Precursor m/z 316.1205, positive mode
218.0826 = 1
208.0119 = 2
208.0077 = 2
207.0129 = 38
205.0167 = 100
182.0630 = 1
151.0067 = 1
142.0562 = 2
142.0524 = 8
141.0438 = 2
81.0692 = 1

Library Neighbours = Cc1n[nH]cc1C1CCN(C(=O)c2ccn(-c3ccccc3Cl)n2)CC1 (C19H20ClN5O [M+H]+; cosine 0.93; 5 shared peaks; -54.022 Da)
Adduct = [M+H-NH3]+
Candidate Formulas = C17H21ClN4O (-1.9 ppm), C14H21F5O3 (-4.0 ppm), C13H22FN4O3P (-4.8 ppm), C11H25FN2O6S (-5.9 ppm); 56 CHNOPSFCl formulas within 10 ppm
Formula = C17H21ClN4O
Groups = amide, primary amine, benzene ring, piperidine, pyrazole, aryl chloride
Smiles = CC(N)C1CCCN(C(=O)c2ccn(-c3cccc(Cl)c3)n2)C1
Instrument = Bruker timsTOF Pro 2
Collision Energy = 40 eV
Ccs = 175.2
